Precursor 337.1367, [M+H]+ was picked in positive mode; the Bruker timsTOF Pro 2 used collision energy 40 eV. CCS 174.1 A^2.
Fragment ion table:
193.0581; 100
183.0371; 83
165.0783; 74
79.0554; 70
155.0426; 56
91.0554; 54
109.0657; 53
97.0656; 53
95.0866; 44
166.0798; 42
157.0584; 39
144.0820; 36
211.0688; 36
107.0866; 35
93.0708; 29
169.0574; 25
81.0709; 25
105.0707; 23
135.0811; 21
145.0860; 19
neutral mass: 336.1285
fragments: 193.0581 C10H7F2N2+; 183.0371 C8H5F2N2O+; 165.0783 C9H11NO2+; 155.0426 C7H5F2N2+; 97.0656 C6H9O+
formula: C17H18F2N2O3
smiles: O=C1CN(C(=O)C2CC2C2CCOCC2)c2cc(F)c(F)cc2N1
